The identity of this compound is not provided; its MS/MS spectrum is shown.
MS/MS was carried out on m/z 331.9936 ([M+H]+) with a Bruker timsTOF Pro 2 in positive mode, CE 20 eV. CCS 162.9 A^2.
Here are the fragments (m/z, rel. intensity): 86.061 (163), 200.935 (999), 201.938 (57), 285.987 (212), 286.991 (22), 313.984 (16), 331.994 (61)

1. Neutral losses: CH2O2 (formic acid (or H2O + CO)) to 285.987
2. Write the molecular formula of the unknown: C12H11BrFNO4
3. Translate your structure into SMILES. O=C(O)C1COCCN1C(=O)c1ccc(Br)c(F)c1
